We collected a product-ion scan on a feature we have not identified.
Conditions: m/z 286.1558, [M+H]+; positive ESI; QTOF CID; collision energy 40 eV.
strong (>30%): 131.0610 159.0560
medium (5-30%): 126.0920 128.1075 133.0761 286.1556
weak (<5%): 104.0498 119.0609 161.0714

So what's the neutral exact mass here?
285.1477
Top-ranked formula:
C16H19N3O2
Ring/double-bond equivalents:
9
Assigned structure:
C12CCCC1N(C(=O)Cc1c[nH]c3ncccc13)CCO2
Compound:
1-[(4aR,7aS)-octahydrocyclopenta[b][1,4]oxazin-4-yl]-2-{1H-pyrrolo[2,3-b]pyridin-3-yl}ethan-1-one
